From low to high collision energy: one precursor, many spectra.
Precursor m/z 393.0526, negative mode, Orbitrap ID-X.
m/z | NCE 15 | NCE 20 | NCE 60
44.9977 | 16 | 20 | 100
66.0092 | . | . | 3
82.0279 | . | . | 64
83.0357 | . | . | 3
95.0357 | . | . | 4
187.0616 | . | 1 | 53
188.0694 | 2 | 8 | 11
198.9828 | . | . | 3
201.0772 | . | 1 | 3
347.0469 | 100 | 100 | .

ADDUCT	[M+HCOO]-
FRAGMENTS	347.0469 C16H13Cl2N4O-, 187.0616 C9H7N4O-, 82.0279 C2H2N4-
FORMULA	C16H14Cl2N4O
SMILES	c1cc(Cl)c(COc2cccc(CNc3ncn[nH]3)c2)c(Cl)c1
NAME	N-{3-[(2,6-dichlorobenzyl)oxy]benzyl}-4H-1,2,4-triazol-3-amine
